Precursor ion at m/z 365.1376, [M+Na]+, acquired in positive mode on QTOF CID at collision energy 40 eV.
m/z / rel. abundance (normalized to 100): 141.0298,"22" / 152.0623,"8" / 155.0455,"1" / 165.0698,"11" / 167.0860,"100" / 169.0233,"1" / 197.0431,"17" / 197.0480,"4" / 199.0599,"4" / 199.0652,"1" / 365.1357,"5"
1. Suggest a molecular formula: C21H18N4O
2. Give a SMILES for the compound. CN(C(=O)c1cn2cccnc2n1)C(c1ccccc1)c1ccccc1
